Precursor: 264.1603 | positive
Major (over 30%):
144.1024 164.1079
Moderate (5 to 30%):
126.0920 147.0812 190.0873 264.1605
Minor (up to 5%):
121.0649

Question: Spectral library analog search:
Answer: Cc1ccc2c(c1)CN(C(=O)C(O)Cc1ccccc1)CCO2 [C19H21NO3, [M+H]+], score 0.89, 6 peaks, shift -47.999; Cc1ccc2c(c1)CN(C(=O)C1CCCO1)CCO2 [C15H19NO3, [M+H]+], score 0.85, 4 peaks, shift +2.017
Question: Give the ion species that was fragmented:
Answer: [M+H]+
Question: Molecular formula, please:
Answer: C15H21NO3
Question: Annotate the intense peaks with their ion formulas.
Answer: 190.0873 C11H12NO2+; 164.1079 C10H14NO+; 147.0812 C10H11O+; 144.1024 C7H14NO2+; 126.0920 C7H12NO+
Question: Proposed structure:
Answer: Cc1ccc2c(c1)CN(C(=O)C(O)C(C)C)CCO2
Question: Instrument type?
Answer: Bruker timsTOF Pro 2
Question: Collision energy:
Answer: 20 eV
Question: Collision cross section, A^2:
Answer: 160.2
